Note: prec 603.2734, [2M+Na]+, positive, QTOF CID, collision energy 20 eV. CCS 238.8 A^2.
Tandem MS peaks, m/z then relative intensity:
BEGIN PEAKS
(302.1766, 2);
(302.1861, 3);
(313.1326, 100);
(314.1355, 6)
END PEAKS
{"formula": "C16H19FN2O2"}
